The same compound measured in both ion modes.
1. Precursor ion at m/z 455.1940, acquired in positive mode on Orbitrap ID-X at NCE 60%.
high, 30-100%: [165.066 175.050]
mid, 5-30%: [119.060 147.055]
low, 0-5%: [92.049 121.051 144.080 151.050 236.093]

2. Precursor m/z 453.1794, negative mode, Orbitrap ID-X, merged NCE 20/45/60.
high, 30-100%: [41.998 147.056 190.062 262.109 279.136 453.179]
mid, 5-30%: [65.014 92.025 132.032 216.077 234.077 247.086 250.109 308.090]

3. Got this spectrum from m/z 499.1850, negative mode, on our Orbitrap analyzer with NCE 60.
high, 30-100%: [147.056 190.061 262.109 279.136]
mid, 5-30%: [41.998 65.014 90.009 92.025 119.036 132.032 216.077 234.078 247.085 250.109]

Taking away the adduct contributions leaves 454.1867 from 455.1940 as [M+H]+, 454.1867 from 453.1794 as [M-H]-, 454.1868 from 499.1850 as [M+HCOO]-.
Which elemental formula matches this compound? C24H22N8O2
Which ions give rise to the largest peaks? from the [M-H]- precursor, 279.136 C15H15N6-, 262.109 C15H12N5-, 190.062 C9H8N3O2-, 147.056 C8H7N2O-, 41.998 CNO-
Annotated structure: [nH]1c(=O)n(C)c2cc(C(=O)NCCC3CN(c4ncnc5[nH]ncc45)c4ccccc43)ccc12
